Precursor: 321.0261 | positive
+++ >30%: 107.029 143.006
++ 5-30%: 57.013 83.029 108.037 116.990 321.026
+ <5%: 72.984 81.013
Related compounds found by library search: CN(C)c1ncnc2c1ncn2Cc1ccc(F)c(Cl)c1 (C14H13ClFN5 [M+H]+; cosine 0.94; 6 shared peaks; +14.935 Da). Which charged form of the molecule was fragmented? [M+H]+. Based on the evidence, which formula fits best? C15H10ClFN2OS. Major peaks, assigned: 143.006 C7H5ClF+; 108.037 C7H5F+; 107.029 C7H4F+. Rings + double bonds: 11. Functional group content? thioether; benzene ring; aryl fluoride; aryl chloride. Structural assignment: Fc1cccc(Cl)c1CSc1nnc(-c2ccccc2)o1. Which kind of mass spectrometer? Orbitrap ID-X, MSn scans merged into one pseudo-MS2. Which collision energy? merged NCE 20/30/40/60.
